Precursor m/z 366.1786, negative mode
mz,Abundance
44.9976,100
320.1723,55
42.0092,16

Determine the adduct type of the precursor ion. [M+HCOO]-. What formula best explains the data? C15H23N5O3. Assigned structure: CCCCn1nnnc1NCc1ccc(OC)c(OC)c1OC. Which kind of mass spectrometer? Orbitrap ID-X. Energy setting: merged NCE 15/20/60.
